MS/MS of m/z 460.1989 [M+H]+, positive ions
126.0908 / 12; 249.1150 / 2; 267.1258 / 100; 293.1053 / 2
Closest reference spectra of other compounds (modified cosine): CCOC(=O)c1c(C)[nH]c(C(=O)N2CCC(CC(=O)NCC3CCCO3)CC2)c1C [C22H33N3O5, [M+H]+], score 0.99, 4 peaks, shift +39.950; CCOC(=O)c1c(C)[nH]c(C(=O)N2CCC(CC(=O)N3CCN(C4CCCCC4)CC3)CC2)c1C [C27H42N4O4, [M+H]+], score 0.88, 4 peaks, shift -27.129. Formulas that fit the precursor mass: C24H30ClN3O4 (-1.9 ppm), C14H31Cl2F4N7O (+2.8 ppm), C17H29N7O6S (+3.5 ppm), C19H26N9O3P (+4.4 ppm); 89 CHNOPSFCl formulas within 5 ppm. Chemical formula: C24H30ClN3O4. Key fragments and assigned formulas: 267.1258 C14H20ClN2O+; 126.0908 C7H12NO+. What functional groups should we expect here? ester; amide; benzene ring; piperidine; aryl chloride. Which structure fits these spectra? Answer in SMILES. CCOC(=O)c1c(C)[nH]c(C(=O)N2CCC(CC(=O)NCc3ccccc3Cl)CC2)c1C. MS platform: Orbitrap ID-X. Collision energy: NCE 20.
